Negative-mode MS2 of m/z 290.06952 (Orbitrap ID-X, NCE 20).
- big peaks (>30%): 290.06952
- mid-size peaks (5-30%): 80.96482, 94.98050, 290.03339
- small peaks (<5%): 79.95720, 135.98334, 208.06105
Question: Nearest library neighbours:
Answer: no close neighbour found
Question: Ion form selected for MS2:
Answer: [M-H]-
Question: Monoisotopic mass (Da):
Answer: 291.0777
Question: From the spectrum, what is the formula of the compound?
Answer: C11H17NO6S
